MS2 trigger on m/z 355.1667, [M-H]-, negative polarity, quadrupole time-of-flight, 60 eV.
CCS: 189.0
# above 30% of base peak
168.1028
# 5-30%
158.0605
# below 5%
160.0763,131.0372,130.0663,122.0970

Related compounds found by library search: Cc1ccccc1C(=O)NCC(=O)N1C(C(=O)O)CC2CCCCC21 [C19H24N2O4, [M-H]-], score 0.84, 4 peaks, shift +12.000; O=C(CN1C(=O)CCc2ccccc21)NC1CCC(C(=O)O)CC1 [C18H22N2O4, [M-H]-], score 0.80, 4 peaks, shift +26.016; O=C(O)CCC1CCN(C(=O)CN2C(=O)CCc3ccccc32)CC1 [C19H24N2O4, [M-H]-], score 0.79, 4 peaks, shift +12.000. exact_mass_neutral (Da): 356.1736. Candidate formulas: C20H30ClFS (-0.3 ppm), C20H24N2O4 (+1.0 ppm), C18H26F2N2OS (+1.6 ppm), C18H23F3N2O2 (+7.9 ppm); 60 CHNOPSFCl formulas within 10 ppm. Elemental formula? C20H24N2O4. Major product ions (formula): 168.1028 C9H14NO2-; 158.0605 C10H8NO-; 122.0970 C8H12N-. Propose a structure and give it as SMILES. C12CCCCC1N(C(=O)C1CC(=O)N(C)c3ccccc31)C(C(=O)O)C2. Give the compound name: 1-(1-methyl-2-oxo-1,2,3,4-tetrahydroquinoline-4-carbonyl)-octahydro-1H-indole-2-carboxylic acid.
